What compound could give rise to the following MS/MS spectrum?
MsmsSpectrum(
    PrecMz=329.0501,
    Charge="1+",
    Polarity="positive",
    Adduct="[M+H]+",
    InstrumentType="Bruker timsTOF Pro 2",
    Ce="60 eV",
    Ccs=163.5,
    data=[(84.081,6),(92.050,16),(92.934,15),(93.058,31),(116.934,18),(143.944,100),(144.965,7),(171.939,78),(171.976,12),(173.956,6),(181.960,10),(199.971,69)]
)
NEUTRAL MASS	328.0423
PRECURSOR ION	C13H18BrN2O3+
FRAGMENTS	199.971 C7H7BrNO+, 171.939 C5H3BrNO+, 143.944 C4H3BrN+
DIAGNOSTIC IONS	84.081 = tetrahydropyridinium (piperidine type)
FORMULA	C13H17BrN2O3
RDBE	6
GROUPS	carboxylic acid; amide; piperidine; aryl bromide
SMILES	C(C)n1cc(Br)cc1C(=O)N1CCCC(C(=O)O)C1
